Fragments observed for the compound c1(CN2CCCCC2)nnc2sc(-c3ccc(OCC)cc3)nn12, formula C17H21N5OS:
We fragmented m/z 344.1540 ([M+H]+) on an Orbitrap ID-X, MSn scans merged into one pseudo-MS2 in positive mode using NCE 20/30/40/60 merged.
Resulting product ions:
41.0386 ... 4 <C3H5+>
42.0338 ... 8 <C2H4N+>
44.0494 ... 4 <C2H6N+>
55.0541 ... 19 <C4H7+>
69.0697 ... 5 <C5H9+>
70.0649 ... 10 <C4H8N+>
98.0961 ... 100 <C6H12N+>
344.1537 ... 15 <C17H22N5OS+>
